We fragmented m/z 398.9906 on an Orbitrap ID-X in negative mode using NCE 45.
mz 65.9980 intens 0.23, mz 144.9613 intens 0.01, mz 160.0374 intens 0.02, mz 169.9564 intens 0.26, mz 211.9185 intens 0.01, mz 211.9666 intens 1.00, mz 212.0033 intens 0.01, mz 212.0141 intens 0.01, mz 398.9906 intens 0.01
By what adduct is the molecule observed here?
[M-H]-
If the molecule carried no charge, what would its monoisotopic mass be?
399.9993
Candidate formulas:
C14H14ClN4O2PS2 (-1.4 ppm), C17H9Cl2F3N2O2 (-3.6 ppm), C12H14ClO11P (+4.1 ppm); 130 CHNOPSFCl formulas within 5 ppm
So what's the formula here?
C17H9Cl2F3N2O2
Annotate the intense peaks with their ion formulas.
211.9666 C9H4Cl2NO-; 65.9980 C3NO-
Title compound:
TPC2-A1-N
Output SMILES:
N#CC(C(=O)Nc1ccc(C(F)(F)F)cc1)=C(O)c1cc(Cl)cc(Cl)c1
